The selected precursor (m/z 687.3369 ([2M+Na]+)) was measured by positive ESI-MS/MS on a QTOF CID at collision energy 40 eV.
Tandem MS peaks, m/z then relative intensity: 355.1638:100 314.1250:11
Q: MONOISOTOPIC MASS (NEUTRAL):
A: 332.1736
Q: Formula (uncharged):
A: C18H24N2O4
Q: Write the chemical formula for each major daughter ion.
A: 355.1638 C18H24N2NaO4+
Q: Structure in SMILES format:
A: C=CCOc1ccc(C(=O)N2CCC(C(=O)N(C)C)C2)cc1OC
